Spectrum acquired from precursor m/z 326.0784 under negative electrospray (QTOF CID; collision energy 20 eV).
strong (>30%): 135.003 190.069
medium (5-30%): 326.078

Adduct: [M-H]-
Neutral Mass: 327.0853
Formula: C14H15F2N3O2S
Fragments: 135.003 C6H3N2S-
Smiles: O=C(NCC1(O)CCC(F)(F)CC1)c1nc2cccnc2s1
